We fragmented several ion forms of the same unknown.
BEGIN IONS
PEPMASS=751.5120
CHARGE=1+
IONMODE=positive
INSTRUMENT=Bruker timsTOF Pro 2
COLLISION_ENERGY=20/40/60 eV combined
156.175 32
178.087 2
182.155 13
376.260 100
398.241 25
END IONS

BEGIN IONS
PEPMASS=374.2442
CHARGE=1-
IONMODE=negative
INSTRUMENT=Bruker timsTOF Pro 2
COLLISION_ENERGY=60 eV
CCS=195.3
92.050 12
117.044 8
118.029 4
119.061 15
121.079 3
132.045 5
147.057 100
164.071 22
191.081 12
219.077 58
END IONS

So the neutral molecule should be 375.2524 from 751.5120 as [2M+H]+; 375.2515 from 374.2442 as [M-H]-.
{"formula": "C21H33N3O3", "fragments": "from the [2M+H]+ precursor, 376.260 C21H34N3O3+, 182.155 C11H20NO+, 156.175 C10H22N+", "smiles": "C1N(C(=O)NCc2cccc(NC(=O)COC)c2)CCC(C)(C)CC1(C)C"}
